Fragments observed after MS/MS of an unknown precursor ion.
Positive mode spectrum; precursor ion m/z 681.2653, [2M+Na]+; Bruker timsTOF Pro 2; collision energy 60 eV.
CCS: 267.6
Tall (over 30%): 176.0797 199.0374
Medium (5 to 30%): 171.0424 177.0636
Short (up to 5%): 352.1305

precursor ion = C34H38N6NaO8+
formula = C17H19N3O4
smiles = CCCc1cc(C(=O)NC(C(=O)O)c2ccc3c(c2)CCO3)[nH]n1
